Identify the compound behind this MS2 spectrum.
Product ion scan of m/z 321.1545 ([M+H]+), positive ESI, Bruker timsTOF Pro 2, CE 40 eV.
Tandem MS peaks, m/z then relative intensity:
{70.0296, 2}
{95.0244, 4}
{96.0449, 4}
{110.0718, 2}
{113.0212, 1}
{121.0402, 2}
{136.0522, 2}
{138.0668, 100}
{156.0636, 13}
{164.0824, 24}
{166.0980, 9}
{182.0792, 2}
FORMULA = C13H19F3N4O2
SMILES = FC(F)(F)C(O)CN1CCN(c2nccc(OCC)n2)CC1
NAME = 3-[4-(4-ethoxypyrimidin-2-yl)piperazin-1-yl]-1,1,1-trifluoropropan-2-ol
